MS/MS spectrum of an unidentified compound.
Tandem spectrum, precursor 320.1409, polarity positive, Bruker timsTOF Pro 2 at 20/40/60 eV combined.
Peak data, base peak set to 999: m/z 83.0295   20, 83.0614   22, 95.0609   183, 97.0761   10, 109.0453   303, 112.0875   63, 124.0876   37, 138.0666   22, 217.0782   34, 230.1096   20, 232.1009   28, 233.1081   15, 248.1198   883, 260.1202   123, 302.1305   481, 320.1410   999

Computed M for [M+H]+: 320.1409 - 1.0073 = 319.1336
Mass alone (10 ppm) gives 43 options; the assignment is C16H18FN3O3, error +1.3 ppm, RDBE 9.
Product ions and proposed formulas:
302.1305 C16H17FN3O2+, loss of water (H2O)
260.1202 C14H15FN3O+, loss of acetic acid (C2H4O2)
248.1198 C13H15FN3O+, loss of C3H4O2
217.0782 C12H10FN2O+, loss of C4H9NO2
112.0875 C5H10N3+, loss of C11H9FO3
109.0453 C7H6F+, loss of C9H13N3O3; fluorobenzyl
95.0609 C5H7N2+, loss of C11H12FNO3
Substructure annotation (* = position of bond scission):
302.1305 *C(=O)CCn1nc(C)c(NC(=O)Cc2cccc(F)c2)c1C
260.1202 *Cn1nc(C)c(NC(=O)Cc2cccc(F)c2)c1C
248.1198 *n1nc(C)c(NC(=O)Cc2cccc(F)c2)c1C
112.0875 *Nc1c(C)nn(*)c1C
We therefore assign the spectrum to Cc1nn(CCC(=O)O)c(C)c1NC(=O)Cc1cccc(F)c1, a compound of formula C16H18FN3O3.
